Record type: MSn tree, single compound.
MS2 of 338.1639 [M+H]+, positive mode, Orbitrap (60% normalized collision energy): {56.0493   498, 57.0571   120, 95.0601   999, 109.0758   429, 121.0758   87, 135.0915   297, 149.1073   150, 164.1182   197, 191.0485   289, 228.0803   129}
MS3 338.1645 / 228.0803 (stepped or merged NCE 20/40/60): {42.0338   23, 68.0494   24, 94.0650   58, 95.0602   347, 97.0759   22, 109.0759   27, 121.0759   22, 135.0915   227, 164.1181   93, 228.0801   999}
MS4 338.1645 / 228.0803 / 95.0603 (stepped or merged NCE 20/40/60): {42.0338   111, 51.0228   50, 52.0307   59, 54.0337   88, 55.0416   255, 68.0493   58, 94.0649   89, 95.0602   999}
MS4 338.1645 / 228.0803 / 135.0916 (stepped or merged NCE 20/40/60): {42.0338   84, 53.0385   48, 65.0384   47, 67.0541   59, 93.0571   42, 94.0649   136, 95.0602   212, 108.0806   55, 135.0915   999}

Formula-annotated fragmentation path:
C15H24N5O2S+, minus C6H10N2 gives C9H14N3O2S+, minus C4H7NO2S gives C5H7N2+
C15H24N5O2S+, minus C6H10N2 gives C9H14N3O2S+, minus CH3NO2S gives C8H11N2+
1. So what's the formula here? C15H23N5O2S
2. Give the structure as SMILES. CCn1cc(S(=O)(=O)N2CCCC(c3ccn(C)n3)C2)nc1C
